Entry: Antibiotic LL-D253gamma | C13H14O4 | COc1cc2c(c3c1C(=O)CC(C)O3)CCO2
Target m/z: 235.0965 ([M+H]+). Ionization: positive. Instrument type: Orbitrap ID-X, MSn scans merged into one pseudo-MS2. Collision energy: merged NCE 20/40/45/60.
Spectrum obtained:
52.031 4
65.039 4
66.046 4
68.997 2
69.033 5
80.026 5
81.033 5
92.997 4
94.041 3
108.021 9
121.028 4
150.031 9
177.018 4
178.026 13
179.034 5
193.050 51
205.050 35
219.065 2
220.073 26
235.097 100
